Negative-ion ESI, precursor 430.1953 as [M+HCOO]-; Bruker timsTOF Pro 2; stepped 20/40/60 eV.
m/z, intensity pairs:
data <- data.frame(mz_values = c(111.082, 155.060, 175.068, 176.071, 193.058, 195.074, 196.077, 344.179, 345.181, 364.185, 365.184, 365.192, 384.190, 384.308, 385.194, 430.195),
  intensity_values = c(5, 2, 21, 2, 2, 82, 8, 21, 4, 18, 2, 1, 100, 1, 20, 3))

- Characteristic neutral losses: CH2O2 (formic acid from the adduct) to 384.190
- Assigned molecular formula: C19H26F3N3O2
- Elucidated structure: Cc1nc2c(c(C(F)(F)F)n1)CC(C(=O)NCC1(CO)CCCCC1)CC2
